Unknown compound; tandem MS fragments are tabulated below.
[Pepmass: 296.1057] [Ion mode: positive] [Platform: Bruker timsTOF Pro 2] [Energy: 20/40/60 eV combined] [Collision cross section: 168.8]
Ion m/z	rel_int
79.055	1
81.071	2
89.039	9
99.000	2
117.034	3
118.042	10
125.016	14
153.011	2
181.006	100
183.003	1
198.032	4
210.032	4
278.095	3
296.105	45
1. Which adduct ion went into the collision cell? [M+H]+
2. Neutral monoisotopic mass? 295.0975
3. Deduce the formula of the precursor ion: C15H19ClNO3+
4. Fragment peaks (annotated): 210.032 C10H9ClNO2+; 198.032 C9H9ClNO2+; 181.006 C9H6ClO2+; 125.016 C7H6Cl+; 89.039 C7H5+
5. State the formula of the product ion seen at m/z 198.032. C9H9ClNO2+
6. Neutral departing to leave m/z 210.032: C5H10O
7. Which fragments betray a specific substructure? 125.016 = chlorobenzyl
8. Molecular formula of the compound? C15H18ClNO3
9. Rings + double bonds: 7
10. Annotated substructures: amide; alcohol; benzene ring; pyrrolidine; aryl chloride
11. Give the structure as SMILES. CC1(C)C(O)CCN1C(=O)c1cc(Cl)cc2c1OCC2
